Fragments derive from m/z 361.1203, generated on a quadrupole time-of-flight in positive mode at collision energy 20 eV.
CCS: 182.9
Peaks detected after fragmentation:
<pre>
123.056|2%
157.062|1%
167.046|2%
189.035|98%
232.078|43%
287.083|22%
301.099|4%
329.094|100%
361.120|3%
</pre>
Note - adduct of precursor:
[M+H]+
Which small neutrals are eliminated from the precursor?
CH4O (methanol) to 329.094; C3H6O2 (C3H6O2 (methyl acetate or propionic acid)) to 287.083
Formula:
C18H17FN2O5
Inferred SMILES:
COC(=O)CC1C(=O)NCCN1C(=O)c1ccc(-c2ccc(F)cc2)o1
Proposed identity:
methyl 2-{1-[5-(4-fluorophenyl)furan-2-carbonyl]-3-oxopiperazin-2-yl}acetate
